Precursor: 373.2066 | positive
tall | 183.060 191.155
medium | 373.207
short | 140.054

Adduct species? [M+H]+. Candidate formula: C20H28N4OS. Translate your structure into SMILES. CCc1cnc(CCNC(=O)N2CCN(c3cccc(C)c3C)CC2)s1. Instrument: Bruker timsTOF Pro 2. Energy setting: 20 eV. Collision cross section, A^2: 201.9.
